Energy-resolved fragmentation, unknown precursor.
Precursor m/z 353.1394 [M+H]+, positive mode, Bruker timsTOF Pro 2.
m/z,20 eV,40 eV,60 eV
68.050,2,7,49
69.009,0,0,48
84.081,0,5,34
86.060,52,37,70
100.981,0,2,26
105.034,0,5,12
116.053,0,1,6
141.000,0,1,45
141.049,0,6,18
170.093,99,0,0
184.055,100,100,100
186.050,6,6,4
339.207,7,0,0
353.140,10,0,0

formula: C14H20N6O3S
name: (2R,4R)-N-(5-butyl-1,3,4-thiadiazol-2-yl)-4-hydroxy-2-(3-methyl-1,2,4-oxadiazol-5-yl)pyrrolidine-1-carboxamide
smiles: CCCCc1nnc(NC(=O)N2CC(O)CC2c2nc(C)no2)s1
